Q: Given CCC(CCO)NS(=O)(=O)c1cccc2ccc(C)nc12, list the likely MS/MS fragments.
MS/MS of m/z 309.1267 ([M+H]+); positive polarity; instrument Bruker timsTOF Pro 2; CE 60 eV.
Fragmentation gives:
89.0386/3
115.0546/100
130.0654/2 (C9H8N+)
140.0499/5 (C10H6N+)
141.0574/6
142.0656/24 (C10H8N+)
